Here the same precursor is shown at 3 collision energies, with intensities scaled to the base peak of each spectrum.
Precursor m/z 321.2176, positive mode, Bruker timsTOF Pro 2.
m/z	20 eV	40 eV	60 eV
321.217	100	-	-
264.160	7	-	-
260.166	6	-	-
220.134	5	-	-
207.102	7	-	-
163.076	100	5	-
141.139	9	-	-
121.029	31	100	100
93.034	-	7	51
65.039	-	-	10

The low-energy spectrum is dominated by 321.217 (C18H29N2O3+), the high-energy spectrum by 121.029 (C7H5O2+).
Adduct	[M+H]+
Fragments	163.076 C10H11O2+; 121.029 C7H5O2+; 93.034 C6H5O+
Formula	C18H28N2O3
Smiles	c1cc(OC(C)C)ccc1C(=O)N1CC(C)N(CCO)C(C)C1
